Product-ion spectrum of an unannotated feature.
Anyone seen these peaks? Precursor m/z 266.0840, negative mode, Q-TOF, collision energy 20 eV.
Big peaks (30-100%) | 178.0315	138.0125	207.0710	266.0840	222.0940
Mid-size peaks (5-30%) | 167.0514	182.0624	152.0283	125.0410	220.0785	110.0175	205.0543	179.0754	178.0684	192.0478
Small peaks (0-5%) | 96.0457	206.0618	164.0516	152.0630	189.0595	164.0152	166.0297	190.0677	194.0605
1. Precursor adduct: [M-H]-
2. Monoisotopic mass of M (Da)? 267.0907
3. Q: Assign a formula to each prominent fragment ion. 222.0940 C12H13FNO2-; 207.0710 C11H10FNO2-; 182.0624 C9H9FNO2-; 178.0315 C9H5FNO2-; 167.0514 C9H8FO2-; 152.0283 C8H5FO2-; 138.0125 C7H3FO2-; 125.0410 C7H6FO-
4. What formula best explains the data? C13H14FNO4
5. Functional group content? carboxylic acid; amide; methoxy; benzene ring; aryl fluoride
6. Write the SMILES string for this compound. COc1ccc(C(=O)N(CC(=O)O)C2CC2)cc1F
